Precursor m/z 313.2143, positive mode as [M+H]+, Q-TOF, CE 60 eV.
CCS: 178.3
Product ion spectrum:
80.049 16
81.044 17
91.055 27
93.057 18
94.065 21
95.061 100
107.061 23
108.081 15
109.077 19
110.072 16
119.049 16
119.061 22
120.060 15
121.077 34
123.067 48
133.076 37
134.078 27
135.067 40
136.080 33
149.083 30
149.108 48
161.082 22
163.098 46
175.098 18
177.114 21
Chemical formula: C17H24N6. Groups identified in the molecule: aniline nitrogen, piperidine, pyrazole, pyrimidine. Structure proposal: Cn1nccc1C1CCCN(c2cc(NCC3CC3)ncn2)C1.
